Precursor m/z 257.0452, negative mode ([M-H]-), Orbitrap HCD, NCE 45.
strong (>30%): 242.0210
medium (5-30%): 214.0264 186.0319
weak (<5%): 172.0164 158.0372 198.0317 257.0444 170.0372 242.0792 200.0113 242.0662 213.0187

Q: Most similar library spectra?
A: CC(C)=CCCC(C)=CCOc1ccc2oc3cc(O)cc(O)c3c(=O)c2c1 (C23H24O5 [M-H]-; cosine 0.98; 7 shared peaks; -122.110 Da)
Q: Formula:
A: C14H10O5
Q: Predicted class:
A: 1-benzopyrans
Q: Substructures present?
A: phenol; methoxy; benzene ring
Q: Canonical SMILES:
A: COc1cc(O)cc2oc3cc(O)ccc3c(=O)c12
